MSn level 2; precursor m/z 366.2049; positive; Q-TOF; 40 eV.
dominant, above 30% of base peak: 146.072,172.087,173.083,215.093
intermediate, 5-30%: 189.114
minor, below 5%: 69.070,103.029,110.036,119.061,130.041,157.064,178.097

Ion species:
[M+H]+
Determine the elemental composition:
C19H23N7O
What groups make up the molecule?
aniline nitrogen, nitrile, urea, pyridine, piperazine, pyrazole
Can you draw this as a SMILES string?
CC(C1CC1)n1cc(NC(=O)N2CCN(c3ccc(C#N)cn3)CC2)cn1
Q: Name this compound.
4-(5-cyanopyridin-2-yl)-N-[1-(1-cyclopropylethyl)-1H-pyrazol-4-yl]piperazine-1-carboxamide
